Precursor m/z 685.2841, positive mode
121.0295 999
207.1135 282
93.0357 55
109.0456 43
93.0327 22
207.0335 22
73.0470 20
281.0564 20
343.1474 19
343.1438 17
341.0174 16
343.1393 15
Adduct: [2M+H]+
MolecularFormula: C19H19FN2O3
Detected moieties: amide; phenol; benzene ring; piperazine; aryl fluoride
Inferred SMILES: O=C(Cc1ccccc1F)N1CCN(C(=O)c2cccc(O)c2)CC1
Assigned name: 2-(2-fluorophenyl)-1-[4-(3-hydroxybenzoyl)piperazin-1-yl]ethan-1-one
Instrument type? Bruker timsTOF Pro 2
CE: 60 eV
CCS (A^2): 238.7
